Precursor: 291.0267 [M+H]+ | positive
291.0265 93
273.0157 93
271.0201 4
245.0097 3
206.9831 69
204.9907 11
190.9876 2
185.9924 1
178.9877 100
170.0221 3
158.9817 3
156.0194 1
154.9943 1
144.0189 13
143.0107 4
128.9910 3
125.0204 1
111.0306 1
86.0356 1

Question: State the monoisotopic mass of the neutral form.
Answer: 290.0182
Question: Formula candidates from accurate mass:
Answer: C9H13ClF2O4S (+1.1 ppm), C10H6ClF3N4O (+4.1 ppm), C8H11ClN6S2 (+6.6 ppm), C9H16ClFO3S2 (-6.6 ppm), C8H8FN4O5P (-7.6 ppm); 68 CHNOPSFCl formulas within 10 ppm
Question: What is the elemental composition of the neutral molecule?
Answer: C10H6ClF3N4O
Question: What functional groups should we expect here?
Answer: amide, benzene ring, trifluoromethyl, aryl chloride
Question: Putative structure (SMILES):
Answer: O=C(Nc1nnc[nH]1)c1cc(Cl)cc(C(F)(F)F)c1
Question: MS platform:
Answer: Bruker timsTOF Pro 2
Question: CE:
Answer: stepped 20/40/60 eV
